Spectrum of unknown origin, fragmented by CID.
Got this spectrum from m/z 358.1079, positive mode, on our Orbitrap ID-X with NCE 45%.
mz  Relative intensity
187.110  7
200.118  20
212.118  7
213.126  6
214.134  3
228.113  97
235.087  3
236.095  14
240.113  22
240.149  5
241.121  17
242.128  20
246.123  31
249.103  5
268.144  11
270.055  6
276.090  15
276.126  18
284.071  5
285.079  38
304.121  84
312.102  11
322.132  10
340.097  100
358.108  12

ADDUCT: [M+H]+
NEUTRAL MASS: 357.1011
FORMULA: C16H21Cl2N3O2
CLASS: Organoheterocyclic compounds / Benzimidazoles
GROUPS: carboxylic acid; aniline nitrogen; benzene ring; imidazole
SMILES: c1(CCCC(=O)O)nc2cc(N(CCCl)CCCl)ccc2n1C
NAME: Bendamustine
